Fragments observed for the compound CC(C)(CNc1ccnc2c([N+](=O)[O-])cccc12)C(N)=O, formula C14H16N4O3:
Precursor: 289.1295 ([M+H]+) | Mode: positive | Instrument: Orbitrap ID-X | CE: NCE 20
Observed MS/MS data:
202.061 (rel. 15) C10H8N3O2+;
244.108 (rel. 3) C13H14N3O2+;
272.103 (rel. 13) C14H14N3O3+;
289.129 (rel. 100) C14H17N4O3+
